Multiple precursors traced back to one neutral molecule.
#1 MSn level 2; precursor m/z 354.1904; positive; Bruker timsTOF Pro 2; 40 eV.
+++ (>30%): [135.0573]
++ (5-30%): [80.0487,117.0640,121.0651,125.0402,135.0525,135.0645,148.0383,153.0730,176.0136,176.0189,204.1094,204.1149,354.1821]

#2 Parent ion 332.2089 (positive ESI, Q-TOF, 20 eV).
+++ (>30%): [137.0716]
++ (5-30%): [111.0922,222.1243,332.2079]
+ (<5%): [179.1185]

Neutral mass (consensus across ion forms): 331.2012 from 354.1904 as [M+Na]+, 331.2016 from 332.2089 as [M+H]+
1. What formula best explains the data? C17H25N5O2
2. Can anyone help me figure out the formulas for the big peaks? from the [M+Na]+ precursor, 204.1149 C11H14N3O+; 204.1094 C9H15N3NaO+; 135.0573 C7H7N2O+; 135.0525 C5H8N2NaO+; 80.0487 C5H6N+
3. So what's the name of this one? N-[(1S,3R)-3-[(5-ethyl-1,3,4-oxadiazol-2-yl)methyl]cyclopentyl]-1,3,5-trimethyl-1H-pyrazole-4-carboxamide
4. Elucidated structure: CCc1nnc(CC2CCC(NC(=O)c3c(C)nn(C)c3C)C2)o1
